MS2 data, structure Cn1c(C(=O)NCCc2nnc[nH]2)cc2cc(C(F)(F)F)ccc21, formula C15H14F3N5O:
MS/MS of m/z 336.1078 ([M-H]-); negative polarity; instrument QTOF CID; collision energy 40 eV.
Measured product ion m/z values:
82.042 54
94.040 43
137.047 999
178.047 161
196.038 482
198.054 744
